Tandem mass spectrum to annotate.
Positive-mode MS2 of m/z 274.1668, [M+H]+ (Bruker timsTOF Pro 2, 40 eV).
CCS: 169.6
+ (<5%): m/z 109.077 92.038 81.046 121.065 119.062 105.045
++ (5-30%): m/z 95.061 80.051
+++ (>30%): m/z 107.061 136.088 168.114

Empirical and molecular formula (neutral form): C14H19N5O
Compound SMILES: COCc1nc(C)cc(N(C)Cc2ccc(N)nc2)n1
Substance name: N-[(6-aminopyridin-3-yl)methyl]-2-(methoxymethyl)-N,6-dimethylpyrimidin-4-amine
